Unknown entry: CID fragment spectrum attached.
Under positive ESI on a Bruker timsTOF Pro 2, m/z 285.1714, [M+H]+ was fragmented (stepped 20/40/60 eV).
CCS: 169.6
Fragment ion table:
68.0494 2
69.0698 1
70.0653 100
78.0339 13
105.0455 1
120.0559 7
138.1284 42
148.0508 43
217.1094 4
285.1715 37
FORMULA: C16H20N4O
SMILES: c1ccc(-c2noc(C3CCCN3C3CCCC3)n2)nc1
